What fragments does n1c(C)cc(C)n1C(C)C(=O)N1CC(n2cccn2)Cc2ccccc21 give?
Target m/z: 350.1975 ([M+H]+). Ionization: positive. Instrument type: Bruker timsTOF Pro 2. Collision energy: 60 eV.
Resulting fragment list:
80.050 44
82.066 57
95.061 46
97.077 37
117.058 28
123.093 999
130.066 40
132.082 24
143.074 86
156.082 22
158.097 65
